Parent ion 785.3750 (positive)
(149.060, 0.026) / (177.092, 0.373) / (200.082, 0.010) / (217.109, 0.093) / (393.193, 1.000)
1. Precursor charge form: [2M+H]+
2. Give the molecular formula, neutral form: C22H24N4O3
3. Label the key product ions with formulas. 393.193 C22H25N4O3+, 217.109 C11H13N4O+, 177.092 C11H13O2+
4. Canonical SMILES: C1(NC(=O)c2ccc(-c3n[nH]c(CC)n3)cc2)CCOc2ccc(OCC)cc21
5. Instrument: Bruker timsTOF Pro 2
6. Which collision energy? stepped 20/40/60 eV
7. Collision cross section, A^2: 278.9
